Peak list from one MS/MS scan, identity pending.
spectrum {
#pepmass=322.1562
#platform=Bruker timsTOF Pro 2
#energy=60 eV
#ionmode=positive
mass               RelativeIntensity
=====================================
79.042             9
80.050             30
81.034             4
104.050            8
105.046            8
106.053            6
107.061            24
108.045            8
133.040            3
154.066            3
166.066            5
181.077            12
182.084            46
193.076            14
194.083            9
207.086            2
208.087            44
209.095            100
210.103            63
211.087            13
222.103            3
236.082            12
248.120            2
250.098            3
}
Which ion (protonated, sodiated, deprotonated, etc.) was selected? [M+H]+
Molecule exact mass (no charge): 321.1477
Fragment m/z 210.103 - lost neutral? C6H8O2
Elemental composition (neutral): C19H19N3O2
Substructure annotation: amide, benzene ring, imidazole
Propose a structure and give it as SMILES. O=C(Nc1ccc2[nH]c(-c3ccccc3)nc2c1)C1CCOCC1
Any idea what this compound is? N-(2-phenyl-1H-1,3-benzodiazol-5-yl)oxane-4-carboxamide
